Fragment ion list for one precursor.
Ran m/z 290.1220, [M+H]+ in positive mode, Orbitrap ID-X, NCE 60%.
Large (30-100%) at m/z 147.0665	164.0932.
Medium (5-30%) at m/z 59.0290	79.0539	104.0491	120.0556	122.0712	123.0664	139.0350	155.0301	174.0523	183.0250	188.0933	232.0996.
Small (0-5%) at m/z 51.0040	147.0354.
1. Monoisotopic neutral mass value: 289.1150
2. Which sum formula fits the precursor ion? C11H15F3N5O+
3. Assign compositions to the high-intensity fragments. 188.0933 C9H10N5+, 164.0932 C7H10N5+, 147.0665 C7H7N4+
4. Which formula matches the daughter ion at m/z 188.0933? C9H10N5+
5. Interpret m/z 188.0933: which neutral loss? C2H5F3O
6. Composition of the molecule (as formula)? C11H14F3N5O
7. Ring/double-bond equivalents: 6
8. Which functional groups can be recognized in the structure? alcohol; pyrazole; pyrimidine; trifluoromethyl
9. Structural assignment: Cc1nc(NC(CO)CC(F)(F)F)c2cnn(C)c2n1
